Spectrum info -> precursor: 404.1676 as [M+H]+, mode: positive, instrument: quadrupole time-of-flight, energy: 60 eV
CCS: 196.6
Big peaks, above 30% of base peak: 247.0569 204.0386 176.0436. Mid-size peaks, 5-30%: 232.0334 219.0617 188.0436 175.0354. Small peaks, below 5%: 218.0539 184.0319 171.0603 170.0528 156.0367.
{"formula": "C22H23F2NO4", "name": "methyl 3-(N-cyclopropyl-1-{2',3-difluoro-4'-methoxy-[1,1'-biphenyl]-4-yl}formamido)-2-methylpropanoate", "smiles": "COC(=O)C(C)CN(C(=O)c1ccc(-c2ccc(OC)cc2F)cc1F)C1CC1"}
